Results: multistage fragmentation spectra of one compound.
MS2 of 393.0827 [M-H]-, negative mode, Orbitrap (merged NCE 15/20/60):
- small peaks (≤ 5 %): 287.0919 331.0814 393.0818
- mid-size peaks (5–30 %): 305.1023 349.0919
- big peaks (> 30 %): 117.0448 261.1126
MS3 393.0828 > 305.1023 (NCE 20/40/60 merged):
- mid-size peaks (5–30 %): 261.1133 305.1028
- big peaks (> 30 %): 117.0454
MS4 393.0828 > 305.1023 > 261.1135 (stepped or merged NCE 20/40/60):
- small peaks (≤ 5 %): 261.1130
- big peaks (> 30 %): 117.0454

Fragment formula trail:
C19H13N4O6- -(C2O4)-> C17H13N4O2- -(CO2)-> C16H13N4-
Which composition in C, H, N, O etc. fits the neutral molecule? C19H14N4O6. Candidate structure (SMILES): O=C(O)c1cc(Nc2ccccc2C(=O)O)nc(Nc2ccccc2C(=O)O)n1.
